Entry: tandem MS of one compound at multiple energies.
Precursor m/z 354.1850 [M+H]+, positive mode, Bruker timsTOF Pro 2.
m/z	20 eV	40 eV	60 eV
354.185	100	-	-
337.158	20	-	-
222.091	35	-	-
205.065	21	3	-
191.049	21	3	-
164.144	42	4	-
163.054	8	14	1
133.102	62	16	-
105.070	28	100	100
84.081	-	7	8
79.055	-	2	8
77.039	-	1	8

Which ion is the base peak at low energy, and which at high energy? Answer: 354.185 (C17H28N3O3S+) and 105.070 (C8H9+), respectively.
Fragments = 337.158 C17H25N2O3S+; 164.144 C11H18N+; 163.054 C5H11N2O2S+; 133.102 C10H13+; 105.070 C8H9+
Formula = C17H27N3O3S
Smiles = Cc1ccccc1CC(C)N(C)C(=O)C1CCN(S(N)(=O)=O)CC1
Name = N-methyl-N-[1-(2-methylphenyl)propan-2-yl]-1-sulfamoylpiperidine-4-carboxamide
